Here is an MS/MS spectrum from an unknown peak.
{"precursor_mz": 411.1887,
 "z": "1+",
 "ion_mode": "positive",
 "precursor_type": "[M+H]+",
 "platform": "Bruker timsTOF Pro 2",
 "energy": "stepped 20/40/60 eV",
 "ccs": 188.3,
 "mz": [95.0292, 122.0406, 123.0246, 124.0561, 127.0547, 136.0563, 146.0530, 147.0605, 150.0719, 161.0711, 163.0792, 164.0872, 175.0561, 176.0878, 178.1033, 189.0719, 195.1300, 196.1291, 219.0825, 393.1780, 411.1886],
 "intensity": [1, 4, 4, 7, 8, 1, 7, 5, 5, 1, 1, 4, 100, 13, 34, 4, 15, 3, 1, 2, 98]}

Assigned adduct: [M+H]+. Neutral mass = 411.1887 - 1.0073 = 410.1814 Da.
Of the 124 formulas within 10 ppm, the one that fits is C24H24F2N2O2 (+2.0 ppm, RDBE 13).
With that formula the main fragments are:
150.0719 C9H9FN+, loss of C15H16FNO2
147.0605 C10H8F+, loss of C14H17FN2O2
146.0530 C10H7F+, loss of C14H18FN2O2
127.0547 C10H7+, loss of C14H18F2N2O2
124.0561 C7H7FN+, loss of C17H18FNO2
Candidate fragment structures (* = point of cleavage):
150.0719 *CCN(C*)c1ccc(F)cc1
These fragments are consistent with 3-[5-(2-fluorophenyl)furan-2-yl]-N-{[1-(4-fluorophenyl)pyrrolidin-3-yl]methyl}propanamide, C24H24F2N2O2 (O=C(CCc1ccc(-c2ccccc2F)o1)NCC1CCN(c2ccc(F)cc2)C1).
